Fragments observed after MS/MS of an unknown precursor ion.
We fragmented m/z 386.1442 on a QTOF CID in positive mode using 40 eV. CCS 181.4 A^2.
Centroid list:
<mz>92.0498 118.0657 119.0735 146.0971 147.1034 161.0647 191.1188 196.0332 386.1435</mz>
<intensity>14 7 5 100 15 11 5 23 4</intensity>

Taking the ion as [M+H]+, the neutral mass is 386.1442 - 1.0073 = 385.1369 Da.
Accurate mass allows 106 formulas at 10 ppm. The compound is C21H21ClFN3O (+3.1 ppm, 12 rings plus double bonds).
Fragment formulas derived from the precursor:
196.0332 C10H8ClFN+, loss of C11H14N2O
161.0647 C10H8FN+, loss of C11H14ClN2O
119.0735 C8H9N+, loss of C13H13ClFN2O
92.0498 C6H6N+, loss of C15H16ClFN2O
Fragment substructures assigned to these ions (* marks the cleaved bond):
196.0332 *CCc1c[nH]c2cc(F)c(Cl)cc12
161.0647 *CCc1c[nH]c2cc(F)c(*)cc12
Answer: C21H21ClFN3O, O=C(NCCc1c[nH]c2cc(F)c(Cl)cc12)C1(c2cccnc2)CCCC1
